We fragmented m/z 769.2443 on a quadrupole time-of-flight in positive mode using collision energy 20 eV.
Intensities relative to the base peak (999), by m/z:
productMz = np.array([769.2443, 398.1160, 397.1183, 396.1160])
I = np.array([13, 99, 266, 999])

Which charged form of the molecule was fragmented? [2M+Na]+. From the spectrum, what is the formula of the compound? C19H20FN3O2S.
